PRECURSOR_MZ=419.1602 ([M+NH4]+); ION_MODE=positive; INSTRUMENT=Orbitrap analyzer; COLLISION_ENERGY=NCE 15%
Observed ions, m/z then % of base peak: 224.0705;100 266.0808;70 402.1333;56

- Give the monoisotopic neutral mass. 401.1263
- Proposed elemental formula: C24H19NO5
- rdbe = 16
- Key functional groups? ester, lactam, benzene ring
- SMILES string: c1(OC(C)=O)ccc(C2(c3ccc(OC(C)=O)cc3)C(=O)Nc3ccccc32)cc1
- What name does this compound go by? Oxyphenisatin acetate
